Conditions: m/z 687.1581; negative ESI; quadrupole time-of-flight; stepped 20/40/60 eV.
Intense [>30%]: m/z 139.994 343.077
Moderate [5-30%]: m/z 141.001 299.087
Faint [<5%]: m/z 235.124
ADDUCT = [2M-H]-
NEUTRAL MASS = 344.0831
FORMULA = C17H16N2O4S
PRECURSOR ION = C34H31N4O8S2-
SMILES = Cc1ccc(N(CCC#N)S(=O)(=O)c2ccc(C(=O)O)cc2)cc1
